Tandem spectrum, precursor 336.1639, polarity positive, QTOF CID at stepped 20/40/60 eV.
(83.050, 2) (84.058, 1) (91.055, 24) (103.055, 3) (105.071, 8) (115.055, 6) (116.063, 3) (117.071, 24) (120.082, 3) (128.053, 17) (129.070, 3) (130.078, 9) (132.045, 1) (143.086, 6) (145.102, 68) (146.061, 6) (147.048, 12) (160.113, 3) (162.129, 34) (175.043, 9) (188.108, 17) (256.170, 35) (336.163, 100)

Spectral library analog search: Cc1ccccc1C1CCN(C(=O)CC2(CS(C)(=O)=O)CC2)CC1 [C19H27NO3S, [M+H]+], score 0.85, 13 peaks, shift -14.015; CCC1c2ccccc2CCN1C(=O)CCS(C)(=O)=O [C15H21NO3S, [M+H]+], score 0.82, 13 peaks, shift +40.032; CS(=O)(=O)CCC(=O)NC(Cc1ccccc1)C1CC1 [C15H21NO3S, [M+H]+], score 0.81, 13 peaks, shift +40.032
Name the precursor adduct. [M+H]+
Which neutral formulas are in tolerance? C18H25NO3S (+3.3 ppm), C11H25F3N3O3P (-5.8 ppm), C12H26N5O2PS (+6.4 ppm), C11H19F6N5 (+6.4 ppm), C11H22FN7O2S (+7.9 ppm); 34 CHNOPSFCl formulas within 10 ppm
What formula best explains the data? C18H25NO3S
Annotate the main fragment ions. 256.170 C17H22NO+, 162.129 C11H16N+, 145.102 C11H13+
Characteristic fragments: 91.055 = benzyl/tropylium
Connectivity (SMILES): CC1CC(c2ccccc2)CN1C(=O)CC1(CS(C)(=O)=O)CC1
